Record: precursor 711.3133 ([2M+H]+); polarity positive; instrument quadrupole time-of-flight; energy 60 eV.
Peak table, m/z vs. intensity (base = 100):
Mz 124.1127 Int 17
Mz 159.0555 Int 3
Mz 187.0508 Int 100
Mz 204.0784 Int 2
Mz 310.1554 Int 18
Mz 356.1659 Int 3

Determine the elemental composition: C19H21N3O4
Report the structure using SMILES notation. Cc1nc(-c2cccc(C(=O)N3C(C(=O)O)CC4CCCCC43)c2)no1
